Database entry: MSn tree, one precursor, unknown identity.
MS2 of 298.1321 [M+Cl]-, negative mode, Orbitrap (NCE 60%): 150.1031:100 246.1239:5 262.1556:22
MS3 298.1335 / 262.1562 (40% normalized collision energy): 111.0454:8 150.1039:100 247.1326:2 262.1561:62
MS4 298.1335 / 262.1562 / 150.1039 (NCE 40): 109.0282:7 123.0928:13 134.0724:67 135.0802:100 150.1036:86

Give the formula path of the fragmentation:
C14H21ClN3O2-, minus ClH gives C14H20N3O2-, minus C6H8O2 gives C8H12N3-
Question: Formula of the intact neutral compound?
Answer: C14H21N3O2
Question: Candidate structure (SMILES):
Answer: CC(C)(C)c1ncc(NC(=O)C2CCOCC2)cn1
